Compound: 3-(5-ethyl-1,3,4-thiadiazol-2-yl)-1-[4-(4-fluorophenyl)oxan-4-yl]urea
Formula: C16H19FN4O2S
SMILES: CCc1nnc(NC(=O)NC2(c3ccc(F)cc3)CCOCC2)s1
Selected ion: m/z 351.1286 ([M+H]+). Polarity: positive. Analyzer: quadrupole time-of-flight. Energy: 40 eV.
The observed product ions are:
Major: m/z 130.0439
Moderate: m/z 75.0018; 109.0453 [C7H6F+]; 113.0173 [C4H5N2S+]; 121.0455 [C8H6F+]; 149.0766 [C10H10F+]; 156.0230 [C5H6N3OS+]
Minor: m/z 88.0223; 123.0607 [C8H8F+]; 135.0609 [C9H8F+]; 161.0763 [C11H10F+]; 173.0495 [C5H9N4OS+]
CCS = 183.6
